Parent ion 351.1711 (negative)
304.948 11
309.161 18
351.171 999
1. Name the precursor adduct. [M-H]-
2. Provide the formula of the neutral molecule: C21H24N2O3
3. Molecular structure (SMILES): COc1ccc(CCC(=O)Nc2ccc3c(c2)N(C(C)=O)CCC3)cc1
4. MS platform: Orbitrap ID-X
5. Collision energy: NCE 20
